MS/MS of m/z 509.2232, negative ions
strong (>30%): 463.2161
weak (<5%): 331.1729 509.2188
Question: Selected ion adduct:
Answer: [M+HCOO]-
Question: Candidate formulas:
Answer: C15H37FN6O5S2 (-0.2 ppm), C21H36O11 (-1.6 ppm), C25H34ClFN2O3 (+1.7 ppm); 93 CHNOPSFCl formulas within 5 ppm
Question: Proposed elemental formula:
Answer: C21H36O11
Question: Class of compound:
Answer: Lipids and lipid-like molecules > Prenol lipids > Terpene glycosides
Question: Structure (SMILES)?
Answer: CC1(C)C2CC(OC3OC(COC4OCC(O)(CO)C4O)C(O)C(O)C3O)C1(C)CC2O
Question: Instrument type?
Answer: Orbitrap ID-X
Question: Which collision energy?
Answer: NCE 20
